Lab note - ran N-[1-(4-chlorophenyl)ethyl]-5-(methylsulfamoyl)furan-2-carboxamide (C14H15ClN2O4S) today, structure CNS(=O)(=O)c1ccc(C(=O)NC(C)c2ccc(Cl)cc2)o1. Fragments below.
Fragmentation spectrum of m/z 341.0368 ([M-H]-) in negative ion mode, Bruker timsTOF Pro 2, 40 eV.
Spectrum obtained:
{"peak_mz": [63.963,64.972,80.965,81.023,93.997,96.046,112.040,144.984],
 "I": [11,11,11,100,29,16,11,24],
 "assignment": ["O2S-","HO2S-","","","CH4NO2S-","","C5H6NO2-",""]}
CCS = 185.5
